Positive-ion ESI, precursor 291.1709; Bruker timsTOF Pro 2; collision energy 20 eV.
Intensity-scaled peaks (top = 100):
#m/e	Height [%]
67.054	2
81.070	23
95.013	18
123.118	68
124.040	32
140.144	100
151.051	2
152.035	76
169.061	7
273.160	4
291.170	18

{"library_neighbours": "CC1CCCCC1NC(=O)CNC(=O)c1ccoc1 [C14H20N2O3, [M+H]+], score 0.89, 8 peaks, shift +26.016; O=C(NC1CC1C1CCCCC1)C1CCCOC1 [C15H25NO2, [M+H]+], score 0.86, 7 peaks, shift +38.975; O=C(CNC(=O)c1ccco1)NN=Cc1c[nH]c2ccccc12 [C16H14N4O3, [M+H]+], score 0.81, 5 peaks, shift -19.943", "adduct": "[M+H]+", "candidate_formulas": "C13H23FN2O4 (-1.9 ppm), C16H22N2O3 (+2.0 ppm), C16H25ClF2 (+8.1 ppm); 14 CHNOPSFCl formulas within 10 ppm", "formula": "C16H22N2O3", "fragments": "273.160 C16H21N2O2+; 169.061 C7H9N2O3+; 152.035 C7H6NO3+; 140.144 C9H18N+; 124.040 C6H6NO2+; 123.118 C9H15+; 95.013 C5H3O2+; 81.070 C6H9+", "neutral_losses": "H2O (water) to 273.160", "smiles": "CC(NC(=O)CNC(=O)c1ccoc1)C1CC2CCC1C2", "name": "N-(1-{bicyclo[2.2.1]heptan-2-yl}ethyl)-2-[(furan-3-yl)formamido]acetamide"}
